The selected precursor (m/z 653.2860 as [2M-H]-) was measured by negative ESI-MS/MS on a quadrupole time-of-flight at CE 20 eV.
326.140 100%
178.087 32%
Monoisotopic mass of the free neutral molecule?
327.1471
State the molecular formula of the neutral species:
C19H21NO4
Assign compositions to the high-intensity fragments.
326.140 C19H20NO4-; 178.087 C10H12NO2-
Structure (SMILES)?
CCOc1ccc(CC(=O)NCC(C(=O)O)c2ccccc2)cc1
